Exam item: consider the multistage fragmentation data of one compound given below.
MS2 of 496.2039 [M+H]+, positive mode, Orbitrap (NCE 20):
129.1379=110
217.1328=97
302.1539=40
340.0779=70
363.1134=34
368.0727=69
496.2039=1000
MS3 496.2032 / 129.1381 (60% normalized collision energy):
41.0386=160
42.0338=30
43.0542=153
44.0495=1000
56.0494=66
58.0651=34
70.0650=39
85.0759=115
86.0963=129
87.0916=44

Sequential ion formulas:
C22H34N5O4S2+, minus C15H17N3O4S2 gives C7H17N2+
Formula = C22H33N5O4S2
Smiles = CCCN1CCN(C(=O)C2CCN(S(=O)(=O)c3cc(-c4noc(CC)n4)sc3C)CC2)CC1
